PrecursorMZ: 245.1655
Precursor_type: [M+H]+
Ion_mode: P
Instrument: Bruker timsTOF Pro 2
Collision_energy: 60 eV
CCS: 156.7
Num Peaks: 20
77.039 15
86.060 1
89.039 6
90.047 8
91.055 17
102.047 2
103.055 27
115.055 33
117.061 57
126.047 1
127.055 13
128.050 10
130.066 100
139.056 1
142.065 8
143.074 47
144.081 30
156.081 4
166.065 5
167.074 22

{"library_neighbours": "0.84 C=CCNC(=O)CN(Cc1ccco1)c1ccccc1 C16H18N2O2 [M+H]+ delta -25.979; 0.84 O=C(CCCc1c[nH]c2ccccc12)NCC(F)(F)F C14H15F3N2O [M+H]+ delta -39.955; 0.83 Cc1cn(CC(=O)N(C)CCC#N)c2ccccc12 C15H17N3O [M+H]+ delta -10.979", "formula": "C15H20N2O", "precursor_ion": "C15H21N2O+", "fragments": "167.074 C12H9N+; 144.081 C10H10N+; 143.074 C10H9N+; 130.066 C9H8N+; 128.050 C9H6N+; 127.055 C10H7+; 115.055 C9H7+; 77.039 C6H5+", "diagnostic_ions": "130.066 = indolylmethyl (quinolinium); 77.039 = phenyl", "smiles": "CC(C)NC(=O)CCCc1c[nH]c2ccccc12"}
